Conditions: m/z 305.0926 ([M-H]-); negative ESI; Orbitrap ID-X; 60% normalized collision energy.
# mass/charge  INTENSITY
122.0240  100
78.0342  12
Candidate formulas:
C8H20F2N4O2S2 (+1.0 ppm), C10H15F5N2O3 (-1.3 ppm), C12H15N6O2P (+1.5 ppm), C18H14N2O3 (-1.8 ppm), C13H17F3N2OS (-4.9 ppm); 25 CHNOPSFCl formulas within 5 ppm
Which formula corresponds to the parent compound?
C18H14N2O3
SMILES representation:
O=C(COC(=O)c1cccnc1)Nc1ccc2ccccc2c1
